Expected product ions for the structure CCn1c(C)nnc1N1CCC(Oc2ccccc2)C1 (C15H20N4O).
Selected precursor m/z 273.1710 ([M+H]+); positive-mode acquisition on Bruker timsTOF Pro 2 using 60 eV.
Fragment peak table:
{"m_z": [82.0408,96.0564,109.0515,110.0719,111.0671,139.0986,149.0832,151.0982], "rel_int": [25,3,8,2,100,34,3,3]}
Collision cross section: 163.7
